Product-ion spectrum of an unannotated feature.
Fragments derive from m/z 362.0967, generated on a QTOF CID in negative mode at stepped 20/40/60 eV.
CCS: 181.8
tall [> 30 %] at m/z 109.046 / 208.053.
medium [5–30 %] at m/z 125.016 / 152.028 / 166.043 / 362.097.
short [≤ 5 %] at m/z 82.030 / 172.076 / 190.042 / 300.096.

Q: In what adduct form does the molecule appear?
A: [M-H]-
Q: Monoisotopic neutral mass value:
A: 363.1037
Q: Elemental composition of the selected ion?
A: C19H18ClFNO3-
Q: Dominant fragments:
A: 208.053 C11H11ClNO-; 172.076 C11H10NO-; 166.043 C9H9ClN-; 152.028 C8H7ClN-; 125.016 C7H6Cl-; 109.046 C7H6F-; 82.030 C4H4NO-
Q: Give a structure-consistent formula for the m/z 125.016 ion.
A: C7H6Cl-
Q: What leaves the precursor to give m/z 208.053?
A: C8H7FO2
Q: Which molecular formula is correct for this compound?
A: C19H19ClFNO3
Q: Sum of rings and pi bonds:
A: 10
Q: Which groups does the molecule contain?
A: carboxylic acid, alcohol, tertiary amine, benzene ring, pyrrolidine, aryl fluoride, aryl chloride
Q: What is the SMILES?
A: O=C(O)c1cccc(CN2CCC(O)(Cc3ccc(F)cc3)C2)c1Cl
